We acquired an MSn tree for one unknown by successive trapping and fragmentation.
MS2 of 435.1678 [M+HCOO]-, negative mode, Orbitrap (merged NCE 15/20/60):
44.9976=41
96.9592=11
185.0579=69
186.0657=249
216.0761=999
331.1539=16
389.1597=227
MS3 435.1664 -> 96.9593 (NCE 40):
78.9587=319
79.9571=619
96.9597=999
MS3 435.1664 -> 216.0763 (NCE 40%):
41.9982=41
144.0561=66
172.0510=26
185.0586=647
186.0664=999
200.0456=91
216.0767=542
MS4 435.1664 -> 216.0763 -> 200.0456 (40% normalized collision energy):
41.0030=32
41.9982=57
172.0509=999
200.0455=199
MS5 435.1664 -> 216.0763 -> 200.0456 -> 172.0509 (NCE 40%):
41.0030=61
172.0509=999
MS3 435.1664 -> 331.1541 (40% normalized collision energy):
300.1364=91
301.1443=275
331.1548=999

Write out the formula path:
C23H23N4O5- -(C12H13NO3)-> C11H10N3O2- -(CH4)-> C10H6N3O2- -(CO)-> C9H6N3O-
- Empirical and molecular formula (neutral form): C22H22N4O3
- Which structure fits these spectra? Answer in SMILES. COCc1cc(=O)n(CC(=O)Nc2ccc3c(c2)CCC3)c(-c2ccncc2)n1
